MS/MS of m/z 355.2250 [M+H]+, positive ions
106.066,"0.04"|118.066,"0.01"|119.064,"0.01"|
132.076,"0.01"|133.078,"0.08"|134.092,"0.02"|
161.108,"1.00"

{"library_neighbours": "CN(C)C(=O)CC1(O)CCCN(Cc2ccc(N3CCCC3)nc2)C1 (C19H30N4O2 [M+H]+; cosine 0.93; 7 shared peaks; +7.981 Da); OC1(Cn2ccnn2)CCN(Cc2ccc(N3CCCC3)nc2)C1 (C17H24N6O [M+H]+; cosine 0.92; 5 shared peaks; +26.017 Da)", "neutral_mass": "354.2168", "formula": "C19H26N6O", "groups": "amide, secondary amine, pyridine, pyrrolidine, pyrazole", "smiles": "NC(=O)c1cnn2c1CC(CNCc1ccc(N3CCCC3)nc1)CC2", "instrument": "Bruker timsTOF Pro 2", "collision_energy": "stepped 20/40/60 eV", "ccs": "180.3"}
